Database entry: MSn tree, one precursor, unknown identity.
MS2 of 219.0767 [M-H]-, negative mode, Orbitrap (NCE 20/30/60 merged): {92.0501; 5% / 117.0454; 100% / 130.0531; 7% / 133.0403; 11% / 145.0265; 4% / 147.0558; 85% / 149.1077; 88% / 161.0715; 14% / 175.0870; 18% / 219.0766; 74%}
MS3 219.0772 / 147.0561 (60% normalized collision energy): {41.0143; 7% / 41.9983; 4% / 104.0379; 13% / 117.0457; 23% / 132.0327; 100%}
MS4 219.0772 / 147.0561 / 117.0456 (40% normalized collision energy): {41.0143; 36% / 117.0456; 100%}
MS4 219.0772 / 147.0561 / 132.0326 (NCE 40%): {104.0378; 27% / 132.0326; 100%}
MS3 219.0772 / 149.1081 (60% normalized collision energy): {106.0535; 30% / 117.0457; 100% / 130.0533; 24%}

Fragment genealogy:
C11H11N2O3-, minus C3H4O2 gives C8H7N2O-, minus CH2O gives C7H5N2-
C11H11N2O3-, minus C3H4O2 gives C8H7N2O-, minus CH3 gives C7H4N2O-
1. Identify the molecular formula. C11H12N2O3
2. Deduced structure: CCn1c(=O)n(CC(=O)O)c2ccccc21
